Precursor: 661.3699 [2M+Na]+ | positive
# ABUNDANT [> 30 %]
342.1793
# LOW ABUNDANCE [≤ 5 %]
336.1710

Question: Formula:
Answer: C17H25N3O3
Question: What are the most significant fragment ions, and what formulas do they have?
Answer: 342.1793 C17H25N3NaO3+
Question: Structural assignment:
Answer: C(=O)(C1CCCOC1c1cnn(CC)c1)N1CC(O)(C2CC2)C1
Question: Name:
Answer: 3-cyclopropyl-1-[(2R,3R)-2-(1-ethyl-1H-pyrazol-4-yl)oxane-3-carbonyl]azetidin-3-ol
Question: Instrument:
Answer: Bruker timsTOF Pro 2
Question: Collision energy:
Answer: 40 eV
Question: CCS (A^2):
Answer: 257.4
